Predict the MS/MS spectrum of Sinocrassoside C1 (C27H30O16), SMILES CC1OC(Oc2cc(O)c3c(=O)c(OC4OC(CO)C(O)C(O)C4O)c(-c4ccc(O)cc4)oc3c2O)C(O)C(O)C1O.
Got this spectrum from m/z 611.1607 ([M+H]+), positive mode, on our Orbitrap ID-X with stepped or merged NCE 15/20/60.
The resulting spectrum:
mass/charge    Rel. Int.
-----------------------------
69.0330        2
85.0279        6
169.0127       3
303.0498       100
449.1074       26
